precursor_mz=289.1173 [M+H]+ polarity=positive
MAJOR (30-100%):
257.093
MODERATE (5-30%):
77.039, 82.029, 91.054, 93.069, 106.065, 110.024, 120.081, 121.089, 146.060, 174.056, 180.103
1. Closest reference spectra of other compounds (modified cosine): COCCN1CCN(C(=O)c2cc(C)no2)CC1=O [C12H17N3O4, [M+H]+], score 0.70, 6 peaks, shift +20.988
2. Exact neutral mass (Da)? 288.1110
3. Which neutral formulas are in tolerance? C9H17N6O3P (+0.2 ppm), C15H16N2O4 (-3.4 ppm), C8H21FN4O2S2 (+3.6 ppm), C9H22Cl2N4O2 (-6.8 ppm); 37 CHNOPSFCl formulas within 10 ppm
4. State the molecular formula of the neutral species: C15H16N2O4
5. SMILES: COC(=O)c1cc(NC(=O)Cc2ccon2)cc(C)c1C
6. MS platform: Bruker timsTOF Pro 2
7. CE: 20/40/60 eV combined
8. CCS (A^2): 168.4
